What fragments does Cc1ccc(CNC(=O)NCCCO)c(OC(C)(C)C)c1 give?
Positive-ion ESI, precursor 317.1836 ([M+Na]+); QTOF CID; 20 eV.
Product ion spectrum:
{"MZ": [317.183, 261.121, 141.064, 143.047, 160.073],
 "h": [100.0, 88.6, 12.3, 5.3, 3.5],
 "label": ["C16H26N2NaO3+", "C12H18N2NaO3+", "C4H10N2NaO2+", "C8H8NaO+", "C8H11NNaO+"]}
